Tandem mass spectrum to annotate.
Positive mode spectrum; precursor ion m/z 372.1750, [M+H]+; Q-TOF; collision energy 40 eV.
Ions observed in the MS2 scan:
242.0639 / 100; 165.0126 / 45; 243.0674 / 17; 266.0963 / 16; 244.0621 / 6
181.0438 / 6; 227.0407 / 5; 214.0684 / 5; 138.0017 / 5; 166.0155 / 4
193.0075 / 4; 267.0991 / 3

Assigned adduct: [M+H]+. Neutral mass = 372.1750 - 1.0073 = 371.1677 Da.
formula_candidates=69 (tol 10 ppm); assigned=C20H25N3O2S; error=+2.6 ppm; rdbe=10
My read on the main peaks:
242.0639 C14H12NOS+, loss of C6H14N2O
227.0407 C13H9NOS+, loss of C7H17N2O
214.0684 C13H12NS+, loss of C7H14N2O2
181.0438 C8H9N2OS+, loss of C12H17NO
138.0017 C6H4NOS+, loss of C14H22N2O
On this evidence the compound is 2-(1-{2-[(2,4-dimethylphenyl)sulfanyl]pyridin-3-yl}-N-ethylformamido)-N-ethylacetamide (C20H25N3O2S), SMILES c1ccnc(Sc2ccc(C)cc2C)c1C(=O)N(CC)CC(=O)NCC.
